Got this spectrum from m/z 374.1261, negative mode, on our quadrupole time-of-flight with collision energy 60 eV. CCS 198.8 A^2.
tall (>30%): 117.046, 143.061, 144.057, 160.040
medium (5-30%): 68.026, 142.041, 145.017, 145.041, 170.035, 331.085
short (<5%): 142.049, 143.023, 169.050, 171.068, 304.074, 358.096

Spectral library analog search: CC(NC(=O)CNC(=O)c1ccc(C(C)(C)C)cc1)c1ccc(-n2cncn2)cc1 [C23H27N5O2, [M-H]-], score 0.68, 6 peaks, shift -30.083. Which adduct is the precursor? [M-H]-. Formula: C20H17N5O3. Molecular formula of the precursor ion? C20H16N5O3-. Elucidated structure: CC(NC(=O)c1ccc2c(c1)C(=O)N(C)C2=O)c1ccc(-n2cncn2)cc1. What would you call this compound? 2-methyl-1,3-dioxo-N-{1-[4-(1H-1,2,4-triazol-1-yl)phenyl]ethyl}-2,3-dihydro-1H-isoindole-5-carboxamide.
